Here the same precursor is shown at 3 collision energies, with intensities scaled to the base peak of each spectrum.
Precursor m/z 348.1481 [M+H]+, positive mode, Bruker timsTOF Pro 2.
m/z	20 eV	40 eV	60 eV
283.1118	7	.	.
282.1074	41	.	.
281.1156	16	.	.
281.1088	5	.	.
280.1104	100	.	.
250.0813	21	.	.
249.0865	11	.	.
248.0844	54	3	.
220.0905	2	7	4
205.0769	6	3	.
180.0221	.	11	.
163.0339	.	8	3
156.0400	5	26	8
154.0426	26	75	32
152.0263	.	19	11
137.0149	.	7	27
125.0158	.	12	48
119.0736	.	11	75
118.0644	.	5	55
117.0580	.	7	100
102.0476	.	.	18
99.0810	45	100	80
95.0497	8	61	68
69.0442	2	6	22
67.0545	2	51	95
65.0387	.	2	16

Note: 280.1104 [C15H19ClNO2+] is the top peak at low CE, replaced by 117.0580 [C8H7N+] once the energy is high.
Q: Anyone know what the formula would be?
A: C18H22ClN3O2
Q: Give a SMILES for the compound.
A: COC1(C(=O)NCC(c2ccc(Cl)cc2)n2ccnc2)CCCC1
Q: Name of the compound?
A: N-[2-(4-chlorophenyl)-2-(1H-imidazol-1-yl)ethyl]-1-methoxycyclopentane-1-carboxamide
